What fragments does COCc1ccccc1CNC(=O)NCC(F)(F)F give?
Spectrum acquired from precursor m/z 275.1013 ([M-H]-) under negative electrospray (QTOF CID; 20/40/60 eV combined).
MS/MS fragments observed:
Masse 68.996 Int. 98
Masse 78.016 Int. 559
Masse 103.996 Int. 209
Masse 121.021 Int. 27
Masse 124.000 Int. 157
Masse 131.037 Int. 48
Masse 133.053 Int. 238
Masse 148.077 Int. 845
Masse 176.072 Int. 1000
Masse 196.060 Int. 34
Masse 228.084 Int. 251
Masse 228.097 Int. 32
Masse 255.095 Int. 568
Masse 275.102 Int. 375
Collision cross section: 159.3
